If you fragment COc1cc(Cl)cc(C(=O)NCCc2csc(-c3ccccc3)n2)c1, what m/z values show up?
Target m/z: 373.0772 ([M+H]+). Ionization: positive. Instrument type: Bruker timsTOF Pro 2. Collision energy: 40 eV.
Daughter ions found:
77.039; 3 C6H5+
85.011; 20
104.050; 3 C7H6N+
111.000; 6 C6H4Cl+
125.987; 7 C6H3ClO+
141.011; 28 C7H6ClO+
169.006; 100 C8H6ClO2+
176.054; 2 C10H10NS+
188.053; 53 C11H10NS+
Ion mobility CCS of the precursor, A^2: 190.2
